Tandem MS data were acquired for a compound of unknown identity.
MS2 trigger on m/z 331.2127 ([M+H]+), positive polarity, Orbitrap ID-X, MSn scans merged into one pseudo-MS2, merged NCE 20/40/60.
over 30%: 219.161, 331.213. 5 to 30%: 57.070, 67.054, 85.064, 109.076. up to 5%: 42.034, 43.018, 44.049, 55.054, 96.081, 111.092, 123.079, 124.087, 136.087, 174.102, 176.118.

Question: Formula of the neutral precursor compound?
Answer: C18H26N4O2
Question: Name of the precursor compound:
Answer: 4,5-dimethyl-6-[5-(oxane-4-carbonyl)-octahydropyrrolo[3,4-c]pyrrol-2-yl]pyrimidine
Question: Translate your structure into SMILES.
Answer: Cc1ncnc(N2CC3CN(C(=O)C4CCOCC4)CC3C2)c1C
